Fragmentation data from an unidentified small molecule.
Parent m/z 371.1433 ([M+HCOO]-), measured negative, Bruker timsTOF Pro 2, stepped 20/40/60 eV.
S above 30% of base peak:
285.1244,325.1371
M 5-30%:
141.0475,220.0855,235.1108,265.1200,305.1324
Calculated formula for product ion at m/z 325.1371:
C13H20F3N2O4-
Precursor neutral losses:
CH2O2 (formic acid from the adduct) to 325.1371
Give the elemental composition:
C13H21F3N2O4
What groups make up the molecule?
amide; alcohol; tertiary amine; morpholine; trifluoromethyl
Which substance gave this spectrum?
N-[(4-hydroxyoxan-4-yl)methyl]-4-(2,2,2-trifluoroethyl)morpholine-3-carboxamide
Identify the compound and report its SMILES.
O=C(NCC1(O)CCOCC1)C1COCCN1CC(F)(F)F
